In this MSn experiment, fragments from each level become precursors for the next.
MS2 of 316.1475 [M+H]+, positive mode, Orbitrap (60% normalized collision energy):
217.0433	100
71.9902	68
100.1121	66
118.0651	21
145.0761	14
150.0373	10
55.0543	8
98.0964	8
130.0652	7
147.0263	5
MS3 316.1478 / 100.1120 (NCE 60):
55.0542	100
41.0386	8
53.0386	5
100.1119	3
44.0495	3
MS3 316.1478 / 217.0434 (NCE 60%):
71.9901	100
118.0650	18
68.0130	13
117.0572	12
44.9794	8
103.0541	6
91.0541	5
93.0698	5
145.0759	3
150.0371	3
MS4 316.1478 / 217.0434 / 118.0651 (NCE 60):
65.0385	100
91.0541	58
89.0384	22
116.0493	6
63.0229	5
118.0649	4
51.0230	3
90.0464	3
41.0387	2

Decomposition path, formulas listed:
C17H22N3OS+, minus C11H8N2OS gives C6H14N+
C17H22N3OS+, minus C6H13N gives C11H9N2OS+
- What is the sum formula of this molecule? C17H21N3OS
- Can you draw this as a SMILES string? Cc1ccc(-c2nsc(C(=O)N3CCCC(C)C3)c2N)cc1
